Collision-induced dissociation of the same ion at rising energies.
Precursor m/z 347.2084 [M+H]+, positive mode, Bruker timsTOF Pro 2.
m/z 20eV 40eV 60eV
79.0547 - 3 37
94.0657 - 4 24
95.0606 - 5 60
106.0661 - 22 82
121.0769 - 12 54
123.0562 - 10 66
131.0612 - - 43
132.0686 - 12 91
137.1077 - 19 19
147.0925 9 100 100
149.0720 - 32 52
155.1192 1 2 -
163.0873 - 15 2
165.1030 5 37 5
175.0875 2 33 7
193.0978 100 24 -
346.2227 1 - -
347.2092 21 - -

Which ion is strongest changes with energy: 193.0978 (C10H13N2O2+) at the low end, 147.0925 (C9H11N2+) at the high end.
Question: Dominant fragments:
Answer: 193.0978 C10H13N2O2+, 175.0875 C10H11N2O+, 165.1030 C9H13N2O+, 163.0873 C9H11N2O+, 149.0720 C8H9N2O+, 147.0925 C9H11N2+, 137.1077 C8H13N2+, 132.0686 C8H8N2+
Question: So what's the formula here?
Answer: C18H26N4O3
Question: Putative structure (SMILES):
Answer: CN1CC2C(CCCN2C(=O)c2cn(C)nc2C2CCOCC2)C1=O
